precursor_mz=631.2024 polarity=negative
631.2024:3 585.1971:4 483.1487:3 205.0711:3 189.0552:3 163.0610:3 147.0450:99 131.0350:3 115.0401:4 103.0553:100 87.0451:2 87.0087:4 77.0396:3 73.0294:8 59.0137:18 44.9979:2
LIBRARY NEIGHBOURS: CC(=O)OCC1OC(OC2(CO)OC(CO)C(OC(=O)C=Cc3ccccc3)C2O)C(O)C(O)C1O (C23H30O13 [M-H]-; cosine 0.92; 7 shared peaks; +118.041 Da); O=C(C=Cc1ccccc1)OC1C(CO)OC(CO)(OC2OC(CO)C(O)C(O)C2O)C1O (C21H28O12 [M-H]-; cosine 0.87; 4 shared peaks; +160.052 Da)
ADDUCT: [M+HCOO]-
CANDIDATE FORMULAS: C34H38Cl2F2S (+0.4 ppm), C25H41Cl2FN2O6S (-0.8 ppm), C30H34O12 (-1.4 ppm), C27H41Cl2N4O2PS (-3.9 ppm), C20H35FN6O11S (-4.5 ppm); 351 CHNOPSFCl formulas within 5 ppm
FORMULA: C30H34O12
FRAGMENTS: 585.1971 C30H33O12-; 147.0450 C9H7O2-; 131.0350 C5H7O4-; 115.0401 C5H7O3-; 103.0553 C8H7-; 87.0087 C3H3O3-; 73.0294 C3H5O2-; 59.0137 C2H3O2-
DIAGNOSTIC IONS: 59.0137 = acetate or sugar cross-ring ion
CLASS: Cinnamic acids and derivatives / Cinnamic acid esters
GROUPS: ester, alcohol, glycoside, benzene ring
SMILES: CC1OC(OCC2OC(OC(=O)C=Cc3ccccc3)C(O)C(O)C2O)C(OC(=O)C=Cc2ccccc2)C(O)C1O
INSTRUMENT: Orbitrap ID-X, MSn scans merged into one pseudo-MS2
COLLISION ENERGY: NCE 15/20/30/40/60 merged
